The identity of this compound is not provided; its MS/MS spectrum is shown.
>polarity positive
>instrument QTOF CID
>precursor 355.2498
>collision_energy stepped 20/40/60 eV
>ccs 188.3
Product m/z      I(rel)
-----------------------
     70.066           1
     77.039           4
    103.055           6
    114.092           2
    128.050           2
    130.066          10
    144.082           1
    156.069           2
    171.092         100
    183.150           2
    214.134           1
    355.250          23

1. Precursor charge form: [M+H]+
2. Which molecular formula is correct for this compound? C21H30N4O
3. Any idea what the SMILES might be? Cc1nn(-c2ccccc2)cc1CNC1CCN(CC2CCCO2)CC1
4. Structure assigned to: N-[(3-methyl-1-phenyl-1H-pyrazol-4-yl)methyl]-1-[(oxolan-2-yl)methyl]piperidin-4-amine
